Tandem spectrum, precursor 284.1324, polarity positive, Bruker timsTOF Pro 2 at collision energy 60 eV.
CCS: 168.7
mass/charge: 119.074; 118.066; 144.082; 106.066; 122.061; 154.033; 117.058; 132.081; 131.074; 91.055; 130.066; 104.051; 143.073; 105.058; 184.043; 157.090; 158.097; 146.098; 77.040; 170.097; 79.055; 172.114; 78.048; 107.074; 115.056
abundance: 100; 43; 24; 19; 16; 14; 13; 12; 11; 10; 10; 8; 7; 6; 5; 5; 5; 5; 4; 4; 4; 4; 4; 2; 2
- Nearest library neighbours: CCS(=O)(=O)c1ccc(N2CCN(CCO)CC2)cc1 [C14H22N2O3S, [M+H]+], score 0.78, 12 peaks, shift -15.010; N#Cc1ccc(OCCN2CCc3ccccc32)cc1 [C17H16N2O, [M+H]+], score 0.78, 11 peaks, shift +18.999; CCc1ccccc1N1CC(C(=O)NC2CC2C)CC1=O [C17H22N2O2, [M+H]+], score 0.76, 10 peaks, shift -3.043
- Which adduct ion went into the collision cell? [M+H]+
- Formulas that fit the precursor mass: C9H16F3N5O2 (-1.7 ppm), C14H21NO3S (+3.2 ppm), C13H24Cl2FN (-6.6 ppm); 19 CHNOPSFCl formulas within 10 ppm
- Proposed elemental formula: C14H21NO3S
- Give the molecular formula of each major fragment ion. 154.033 C7H8NOS+, 144.082 C10H10N+, 119.074 C8H9N+, 118.066 C8H8N+, 106.066 C7H8N+
- Which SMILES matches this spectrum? CCS(=O)(=O)c1ccc(N(C)CC2CCOC2)cc1
